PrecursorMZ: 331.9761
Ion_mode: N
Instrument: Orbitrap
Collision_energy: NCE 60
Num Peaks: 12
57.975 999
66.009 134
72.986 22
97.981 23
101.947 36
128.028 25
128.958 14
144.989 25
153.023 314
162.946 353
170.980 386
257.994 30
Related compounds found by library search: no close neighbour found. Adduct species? [M-H]-. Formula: C9H11N5OS4. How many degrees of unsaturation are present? 7. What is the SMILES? CCc1nnc(NC(=O)CSc2nc(SC)ns2)s1.
